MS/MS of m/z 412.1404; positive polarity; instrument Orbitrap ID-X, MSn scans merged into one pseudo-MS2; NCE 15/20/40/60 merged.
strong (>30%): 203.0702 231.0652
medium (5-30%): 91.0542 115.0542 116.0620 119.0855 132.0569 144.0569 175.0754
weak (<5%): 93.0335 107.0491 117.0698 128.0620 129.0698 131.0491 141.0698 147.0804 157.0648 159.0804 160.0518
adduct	[M+H]+
neutral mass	411.1318
formula	C22H21NO7
precursor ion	C22H22NO7+
fragments	231.0652 C13H11O4+, 203.0702 C12H11O3+, 175.0754 C11H11O2+, 144.0569 C10H8O+, 91.0542 C7H7+
diagnostic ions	91.0542 = benzyl/tropylium
class	Amino acids, peptides, and analogues
smiles	Cc1cc(O)c2c(C)c(CC(=O)NC(Cc3ccc(O)cc3)C(=O)O)c(=O)oc2c1
name	EiM07-29502
